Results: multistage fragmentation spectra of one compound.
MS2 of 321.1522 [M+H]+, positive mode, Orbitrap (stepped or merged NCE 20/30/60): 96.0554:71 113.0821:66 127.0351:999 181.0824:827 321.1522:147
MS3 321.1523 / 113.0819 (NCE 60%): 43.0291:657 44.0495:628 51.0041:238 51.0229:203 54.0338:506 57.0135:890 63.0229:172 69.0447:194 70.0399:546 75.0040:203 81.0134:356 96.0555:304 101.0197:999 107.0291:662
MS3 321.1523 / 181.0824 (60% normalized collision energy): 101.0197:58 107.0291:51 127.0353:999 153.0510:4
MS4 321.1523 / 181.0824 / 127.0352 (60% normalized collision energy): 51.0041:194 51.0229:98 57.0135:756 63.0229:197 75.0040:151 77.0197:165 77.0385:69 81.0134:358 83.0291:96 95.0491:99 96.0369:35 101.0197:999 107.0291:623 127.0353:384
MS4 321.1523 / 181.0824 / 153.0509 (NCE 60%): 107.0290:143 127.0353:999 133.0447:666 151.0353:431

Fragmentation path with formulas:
C16H19F2N4O+, minus C12H10F2O gives C4H9N4+
C16H19F2N4O+, minus C5H8N4O gives C11H11F2+, minus C4H6 gives C7H5F2+
C16H19F2N4O+, minus C5H8N4O gives C11H11F2+, minus C2H4 gives C9H7F2+
{"formula": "C16H18F2N4O", "smiles": "CC(NC(=O)C1(c2ccc(F)cc2F)CCCC1)c1ncn[nH]1"}
